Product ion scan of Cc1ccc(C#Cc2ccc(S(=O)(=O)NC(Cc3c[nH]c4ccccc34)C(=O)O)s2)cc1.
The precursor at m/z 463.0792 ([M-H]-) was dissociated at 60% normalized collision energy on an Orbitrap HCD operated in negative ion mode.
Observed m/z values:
major (above 30% of base peak): 56.9800	197.0426
moderate (5-30%): 77.9651	142.0659
minor (below 5%): 276.0154
